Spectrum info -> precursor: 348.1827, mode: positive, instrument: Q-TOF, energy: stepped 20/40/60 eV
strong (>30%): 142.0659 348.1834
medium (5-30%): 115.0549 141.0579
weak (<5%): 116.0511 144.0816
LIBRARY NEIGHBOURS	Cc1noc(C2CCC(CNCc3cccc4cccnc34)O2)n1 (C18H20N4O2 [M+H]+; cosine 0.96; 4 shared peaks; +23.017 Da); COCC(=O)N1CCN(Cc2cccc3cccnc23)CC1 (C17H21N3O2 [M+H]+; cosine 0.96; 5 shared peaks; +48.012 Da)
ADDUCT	[M+H]+
NEUTRAL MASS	347.1746
FORMULA	C20H21N5O
SMILES	Cc1cnc(C(=O)N2CCN(Cc3cccc4cccnc34)CC2)cn1
